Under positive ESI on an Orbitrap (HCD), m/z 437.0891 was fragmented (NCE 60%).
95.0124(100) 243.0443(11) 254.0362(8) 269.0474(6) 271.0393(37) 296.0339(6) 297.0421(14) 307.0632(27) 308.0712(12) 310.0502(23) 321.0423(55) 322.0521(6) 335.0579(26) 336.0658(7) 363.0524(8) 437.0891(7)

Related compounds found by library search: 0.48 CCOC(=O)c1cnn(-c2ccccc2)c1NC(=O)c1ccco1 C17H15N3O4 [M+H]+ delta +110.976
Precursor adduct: [M+H]+
MONOISOTOPIC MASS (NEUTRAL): 436.0826
Formula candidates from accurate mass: C21H19ClF2N2O2S (-1.3 ppm), C23H17ClN2O5 (-1.8 ppm), C20H20O9S (-2.2 ppm), C24H21ClN2S2 (-3.8 ppm), C20H16F3N2O4P (+4.2 ppm); 160 CHNOPSFCl formulas within 5 ppm
Formula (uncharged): C23H17ClN2O5
Can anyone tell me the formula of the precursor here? C23H18ClN2O5+
Assign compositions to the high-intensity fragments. 363.0524 C20H12ClN2O3+; 335.0579 C19H12ClN2O2+; 321.0423 C18H10ClN2O2+; 310.0502 C20H8NO3+; 297.0421 C16H10ClN2O2+; 271.0393 C18H7O3+; 254.0362 C15H9ClNO+; 95.0124 C5H3O2+
Structural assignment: COC(=O)COc1cc(-c2cccc(Cl)c2)nc2ccc(NC(=O)c3ccco3)cc12
Library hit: METHYL 2-{[2-(3-CHLOROPHENYL)-6-(FURAN-2-AMIDO)QUINOLIN-4-YL]OXY}ACETATE
